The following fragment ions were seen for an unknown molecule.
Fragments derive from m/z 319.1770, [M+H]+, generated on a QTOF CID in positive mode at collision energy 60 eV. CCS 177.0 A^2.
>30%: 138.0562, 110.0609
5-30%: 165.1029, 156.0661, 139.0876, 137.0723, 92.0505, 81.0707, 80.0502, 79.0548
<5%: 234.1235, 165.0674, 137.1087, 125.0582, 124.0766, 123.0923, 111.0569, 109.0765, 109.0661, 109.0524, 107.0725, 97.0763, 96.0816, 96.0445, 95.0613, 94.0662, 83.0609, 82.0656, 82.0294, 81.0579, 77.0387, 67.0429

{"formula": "C16H22N4O3", "smiles": "CCCc1nc(C(=O)N2CCCC(c3nnc(C)o3)C2C)co1", "name": "(2S,3S)-2-methyl-3-(5-methyl-1,3,4-oxadiazol-2-yl)-1-(2-propyl-1,3-oxazole-4-carbonyl)piperidine"}
